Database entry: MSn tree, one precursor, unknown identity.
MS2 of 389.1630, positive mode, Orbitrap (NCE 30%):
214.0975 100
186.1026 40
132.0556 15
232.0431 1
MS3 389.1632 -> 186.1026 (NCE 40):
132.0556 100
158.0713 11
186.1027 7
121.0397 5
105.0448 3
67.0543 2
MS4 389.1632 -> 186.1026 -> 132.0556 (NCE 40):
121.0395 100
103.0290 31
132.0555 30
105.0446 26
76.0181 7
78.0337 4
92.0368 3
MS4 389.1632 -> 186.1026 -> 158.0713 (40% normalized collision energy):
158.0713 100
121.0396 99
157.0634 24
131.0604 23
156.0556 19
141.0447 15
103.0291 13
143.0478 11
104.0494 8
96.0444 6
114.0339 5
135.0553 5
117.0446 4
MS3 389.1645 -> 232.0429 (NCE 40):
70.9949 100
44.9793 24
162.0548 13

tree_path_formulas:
C19H25N4O3S+ -(C8H13NO3S)-> C11H12N3+ -(C4H6)-> C7H6N3+
C19H25N4O3S+ -(C8H13NO3S)-> C11H12N3+ -(C2H4)-> C9H8N3+
{"adduct": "[M+H]+", "formula": "C19H24N4O3S", "smiles": "N#Cc1ccc(N2CCC(C(=O)N(C3CC3)C3CCS(=O)(=O)C3)CC2)nc1"}
